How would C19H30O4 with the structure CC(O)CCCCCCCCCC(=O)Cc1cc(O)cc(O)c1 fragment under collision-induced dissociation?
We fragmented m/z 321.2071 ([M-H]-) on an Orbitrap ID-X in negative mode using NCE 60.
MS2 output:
dominant: [81.0343, 123.0449]
minor: [41.0030, 79.0550]
